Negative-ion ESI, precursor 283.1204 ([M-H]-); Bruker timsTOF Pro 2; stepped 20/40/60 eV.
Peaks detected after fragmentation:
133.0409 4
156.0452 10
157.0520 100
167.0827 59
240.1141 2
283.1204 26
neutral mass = 284.1273
precursor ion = C15H15N4O2-
fragments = 167.0827 C8H11N2O2-; 157.0520 C8H5N4-; 133.0409 C7H5N2O-
formula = C15H16N4O2
rdbe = 10
groups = pyridine
smiles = CC1(C)CCC(c2nc(-c3nccc4[nH]ccc34)no2)O1
